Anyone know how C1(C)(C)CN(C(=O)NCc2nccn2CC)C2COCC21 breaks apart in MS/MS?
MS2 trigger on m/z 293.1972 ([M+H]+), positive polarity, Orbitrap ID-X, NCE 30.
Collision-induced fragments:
109.076 143
142.123 75
152.082 999
